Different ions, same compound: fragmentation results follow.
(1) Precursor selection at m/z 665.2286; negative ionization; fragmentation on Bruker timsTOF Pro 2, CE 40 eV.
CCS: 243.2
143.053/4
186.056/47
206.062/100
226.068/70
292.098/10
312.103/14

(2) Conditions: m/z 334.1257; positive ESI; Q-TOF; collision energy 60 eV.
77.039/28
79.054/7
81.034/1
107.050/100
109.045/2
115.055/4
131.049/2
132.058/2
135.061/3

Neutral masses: 333.1179 from 665.2286 as [2M-H]-, 333.1184 from 334.1257 as [M+H]+.
Give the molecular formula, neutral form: C18H17F2NO3. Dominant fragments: from the [M+H]+ precursor, 107.050 C7H7O+, 79.054 C6H7+, 77.039 C6H5+. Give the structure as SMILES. O=C(NCc1ccc(O)cc1)C1Cc2ccccc2OC1C(F)F.
